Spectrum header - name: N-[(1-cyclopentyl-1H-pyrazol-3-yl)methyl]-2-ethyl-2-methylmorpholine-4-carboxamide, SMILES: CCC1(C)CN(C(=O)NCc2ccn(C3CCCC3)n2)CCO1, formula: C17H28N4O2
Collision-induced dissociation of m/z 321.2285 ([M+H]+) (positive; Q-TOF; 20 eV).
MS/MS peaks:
strong (>30%): 130.123 [C7H16NO+] 149.108 [C9H13N2+] 192.114 [C10H14N3O+] 321.229 [C17H29N4O2+]
medium (5-30%): 81.045 [C4H5N2+] 124.051 [C5H6N3O+]
weak (<5%): 156.102 [C8H14NO2+] 278.224
